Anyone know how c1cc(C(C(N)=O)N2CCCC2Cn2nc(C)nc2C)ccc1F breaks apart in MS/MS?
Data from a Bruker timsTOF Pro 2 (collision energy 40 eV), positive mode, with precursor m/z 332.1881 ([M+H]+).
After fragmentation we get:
Ion m/z    Rel. Int.  ion
84.081     321        C5H10N+
97.045     63         C6H6F+
109.045    43         C7H6F+
112.076    128        C6H10NO+
124.056    999        C7H7FN+
136.056    42         C8H7FN+
152.052    182        C8H7FNO+
188.086    26         C12H11FN+
190.103    327        C12H13FN+
205.114    56         C12H14FN2+
217.115    24         C13H14FN2+
218.097    28         C13H13FNO+
235.124    112        C13H16FN2O+
CCS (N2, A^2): 174.4
